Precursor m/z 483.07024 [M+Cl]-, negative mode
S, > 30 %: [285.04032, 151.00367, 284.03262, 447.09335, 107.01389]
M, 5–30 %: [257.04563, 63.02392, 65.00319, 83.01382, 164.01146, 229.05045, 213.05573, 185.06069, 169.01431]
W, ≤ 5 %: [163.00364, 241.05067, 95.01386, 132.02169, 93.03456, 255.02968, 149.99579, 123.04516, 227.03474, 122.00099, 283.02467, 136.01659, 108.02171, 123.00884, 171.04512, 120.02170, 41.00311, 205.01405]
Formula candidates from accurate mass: C24H23Cl2FO3 (0.0 ppm), C21H20O11 (+0.6 ppm), C18H21FO12 (-1.9 ppm), C20H15F3N4O5 (+3.1 ppm), C23H20ClF3N2S (+4.6 ppm); 177 CHNOPSFCl formulas within 5 ppm. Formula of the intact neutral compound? C21H20O11. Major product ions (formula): 447.09335 C21H19O11-, 285.04032 C15H9O6-, 284.03262 C15H8O6-, 257.04563 C14H9O5-, 151.00367 C7H3O4-, 107.01389 C6H3O2-, 65.00319 C4HO-, 63.02392 C5H3-. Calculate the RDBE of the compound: 12. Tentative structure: O=c1c(O)c(-c2ccc(O)cc2)oc2cc(OC3OC(CO)C(O)C(O)C3O)cc(O)c12. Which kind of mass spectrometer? Orbitrap ID-X, MSn scans merged into one pseudo-MS2. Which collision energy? merged NCE 15/20/40/60.
